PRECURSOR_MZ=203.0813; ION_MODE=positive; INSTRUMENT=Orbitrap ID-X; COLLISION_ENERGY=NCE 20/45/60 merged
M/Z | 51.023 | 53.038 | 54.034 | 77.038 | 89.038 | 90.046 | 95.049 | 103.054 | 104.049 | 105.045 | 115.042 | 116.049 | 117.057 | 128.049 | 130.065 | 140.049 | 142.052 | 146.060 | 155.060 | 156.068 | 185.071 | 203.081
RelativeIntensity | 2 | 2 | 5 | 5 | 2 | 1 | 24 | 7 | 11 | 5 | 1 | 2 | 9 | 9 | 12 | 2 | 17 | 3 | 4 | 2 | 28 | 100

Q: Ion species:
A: [M+H]+
Q: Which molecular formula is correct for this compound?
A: C11H10N2O2
Q: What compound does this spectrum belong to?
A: 4-methyl-1-phenyl-1H-pyrazole-3-carboxylic acid
Q: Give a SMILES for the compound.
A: Cc1cn(-c2ccccc2)nc1C(=O)O
